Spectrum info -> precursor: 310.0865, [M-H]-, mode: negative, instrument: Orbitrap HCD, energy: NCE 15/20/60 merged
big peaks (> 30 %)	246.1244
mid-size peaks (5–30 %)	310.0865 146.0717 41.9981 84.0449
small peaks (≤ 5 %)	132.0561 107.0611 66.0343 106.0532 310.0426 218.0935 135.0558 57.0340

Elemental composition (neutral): C13H17N3O4S. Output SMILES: CNS(=O)(=O)c1ccc(C(=O)N2CCOCC23CC3)cn1.
